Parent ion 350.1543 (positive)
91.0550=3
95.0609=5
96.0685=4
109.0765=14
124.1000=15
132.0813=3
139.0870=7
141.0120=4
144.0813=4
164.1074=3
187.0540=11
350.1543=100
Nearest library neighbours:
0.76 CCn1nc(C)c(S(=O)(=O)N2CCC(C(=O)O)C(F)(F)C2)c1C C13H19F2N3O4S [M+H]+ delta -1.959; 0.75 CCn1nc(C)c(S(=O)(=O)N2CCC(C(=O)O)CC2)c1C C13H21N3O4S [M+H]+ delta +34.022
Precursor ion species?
[M+H]+
Possible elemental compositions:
C17H23N3O3S (+2.9 ppm), C14H22ClF2N5O (-3.1 ppm), C10H20FN9O2S (+7.3 ppm), C13H27Cl2F2N3O (-8.3 ppm); 60 CHNOPSFCl formulas within 10 ppm
Formula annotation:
C17H23N3O3S
Precursor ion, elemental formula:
C17H24N3O3S+
Can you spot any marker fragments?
91.0550 = benzyl/tropylium
Inferred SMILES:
CCn1nc(C)c(S(=O)(=O)N2CCOC(c3ccccc3)C2)c1C
Which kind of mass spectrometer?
Bruker timsTOF Pro 2
Collision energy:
stepped 20/40/60 eV
CCS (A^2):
184.9
